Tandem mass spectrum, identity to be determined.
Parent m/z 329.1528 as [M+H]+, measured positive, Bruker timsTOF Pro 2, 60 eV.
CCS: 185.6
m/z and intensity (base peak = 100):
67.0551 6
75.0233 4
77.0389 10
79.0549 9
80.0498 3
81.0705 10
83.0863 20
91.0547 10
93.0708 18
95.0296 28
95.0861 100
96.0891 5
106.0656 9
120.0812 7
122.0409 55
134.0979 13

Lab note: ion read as [M+H]+, so M = 329.1528 - 1.0073 = 328.1455 Da.
Mass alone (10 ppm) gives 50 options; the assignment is C16H17FN6O, error +2.2 ppm, RDBE 11.
Top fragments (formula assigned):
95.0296 C6H4F+, loss of C10H14N6O
83.0863 C6H11+, loss of C10H7FN6O
81.0705 C6H9+, loss of C10H9FN6O
77.0389 C6H5+, loss of C10H13FN6O; phenyl
67.0551 C5H7+, loss of C11H11FN6O
Fragments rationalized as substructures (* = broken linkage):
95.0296 *c1cccc(F)c1
83.0863 *C1CCCCC1
81.0705 *C1CCCCC1
77.0389 *c1cccc(*)c1
Formula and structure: C16H17FN6O; Fc1cccc(-c2nnn(Cc3noc(C4CCCCC4)n3)n2)c1
